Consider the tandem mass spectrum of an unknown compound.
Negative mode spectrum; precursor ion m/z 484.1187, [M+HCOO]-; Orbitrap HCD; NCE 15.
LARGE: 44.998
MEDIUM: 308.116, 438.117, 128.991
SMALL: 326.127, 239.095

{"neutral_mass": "439.1211", "precursor_ion": "C23H20ClFN5O4-", "fragments": "128.991 C6H3ClF-", "formula": "C22H19ClFN5O2", "rdbe": "15", "groups": "amide; benzene ring; pyrazole; pyrimidine; aryl fluoride; aryl chloride", "smiles": "Cc1cccc(Cn2cnc3c(cnn3CCNC(=O)c3c(F)cccc3Cl)c2=O)c1"}
